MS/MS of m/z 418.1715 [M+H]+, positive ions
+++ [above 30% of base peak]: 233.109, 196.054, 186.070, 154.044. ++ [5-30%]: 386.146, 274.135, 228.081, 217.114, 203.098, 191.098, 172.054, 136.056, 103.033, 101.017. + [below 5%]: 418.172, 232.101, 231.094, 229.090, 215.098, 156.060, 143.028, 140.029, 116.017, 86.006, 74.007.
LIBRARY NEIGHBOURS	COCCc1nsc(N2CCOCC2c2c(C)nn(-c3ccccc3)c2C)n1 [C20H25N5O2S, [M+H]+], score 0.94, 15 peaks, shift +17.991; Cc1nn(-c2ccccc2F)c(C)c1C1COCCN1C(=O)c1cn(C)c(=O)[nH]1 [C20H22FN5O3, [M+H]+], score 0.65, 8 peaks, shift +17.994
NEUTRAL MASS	417.1635
CANDIDATE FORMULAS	C21H28N3O2PS (+0.6 ppm), C20H24FN5O2S (+1.8 ppm), C25H24FN3S (-7.8 ppm), C19H24ClN7O2 (-9.1 ppm); 131 CHNOPSFCl formulas within 10 ppm
FORMULA	C20H24FN5O2S
FRAGMENTS	233.109 C13H14FN2O+, 186.070 C7H12N3OS+, 154.044 C6H8N3S+
RDBE	11
SMILES	COCCc1nsc(N2CCOCC2c2c(C)nn(-c3ccccc3F)c2C)n1
INSTRUMENT	Bruker timsTOF Pro 2
COLLISION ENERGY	40 eV
CCS	197.0
